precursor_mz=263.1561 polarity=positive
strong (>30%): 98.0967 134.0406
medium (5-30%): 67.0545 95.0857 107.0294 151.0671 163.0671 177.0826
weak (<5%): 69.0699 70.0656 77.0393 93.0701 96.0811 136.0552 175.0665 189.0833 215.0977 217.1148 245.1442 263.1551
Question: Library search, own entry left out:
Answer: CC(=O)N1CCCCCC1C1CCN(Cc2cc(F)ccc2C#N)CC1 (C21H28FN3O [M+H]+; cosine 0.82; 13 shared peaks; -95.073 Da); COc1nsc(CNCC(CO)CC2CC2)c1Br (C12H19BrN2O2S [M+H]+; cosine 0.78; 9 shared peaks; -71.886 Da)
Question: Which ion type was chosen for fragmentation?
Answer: [M+H]+
Question: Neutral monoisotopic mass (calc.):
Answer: 262.1481
Question: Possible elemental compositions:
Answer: C12H20F2N2O2 (-1.8 ppm), C15H19FN2O (+2.6 ppm), C13H24FO2P (-3.7 ppm), C15H22N2S (-5.9 ppm), C10H22N4O2S (+9.4 ppm); 10 CHNOPSFCl formulas within 10 ppm
Question: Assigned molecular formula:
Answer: C15H19FN2O
Question: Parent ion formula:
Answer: C15H20FN2O+
Question: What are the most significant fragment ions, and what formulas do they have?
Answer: 177.0826 C10H10FN2+, 163.0671 C9H8FN2+, 151.0671 C8H8FN2+, 134.0406 C8H5FN+, 107.0294 C7H4F+, 98.0967 C6H12N+, 95.0857 C7H11+, 67.0545 C5H7+
Question: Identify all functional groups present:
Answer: alcohol, tertiary amine, nitrile, benzene ring, piperidine, aryl fluoride
Question: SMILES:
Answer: CC1CCCN(Cc2cc(F)ccc2C#N)C1CO
Question: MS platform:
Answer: Bruker timsTOF Pro 2
Question: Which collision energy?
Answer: 40 eV
Question: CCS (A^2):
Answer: 157.3
